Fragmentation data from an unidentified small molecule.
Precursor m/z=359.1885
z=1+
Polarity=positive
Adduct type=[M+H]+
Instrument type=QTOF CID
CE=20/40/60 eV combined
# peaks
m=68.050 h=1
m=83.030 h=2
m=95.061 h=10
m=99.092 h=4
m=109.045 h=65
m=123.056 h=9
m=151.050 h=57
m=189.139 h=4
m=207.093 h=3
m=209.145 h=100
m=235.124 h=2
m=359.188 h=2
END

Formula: C19H23FN4O2
Smiles: c1ccc(NC(=O)N2CCCN(Cc3ccc(F)cc3)CC2)c(=O)n1C
